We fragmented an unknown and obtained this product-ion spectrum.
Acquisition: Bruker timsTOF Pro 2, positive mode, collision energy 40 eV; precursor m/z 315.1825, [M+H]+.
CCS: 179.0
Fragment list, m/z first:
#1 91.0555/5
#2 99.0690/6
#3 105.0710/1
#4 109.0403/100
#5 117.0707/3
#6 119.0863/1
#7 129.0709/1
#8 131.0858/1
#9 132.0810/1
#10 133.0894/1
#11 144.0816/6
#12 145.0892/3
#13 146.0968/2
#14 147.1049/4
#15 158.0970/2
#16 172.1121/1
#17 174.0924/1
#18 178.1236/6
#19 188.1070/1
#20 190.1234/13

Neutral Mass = 314.1743
Formula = C17H22N4O2
Rdbe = 9
Groups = amide, tertiary amine, benzene ring, morpholine, pyrazole
Smiles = C1COC(CNC(=O)c2cn[nH]c2C)C(c2ccccc2)N1C
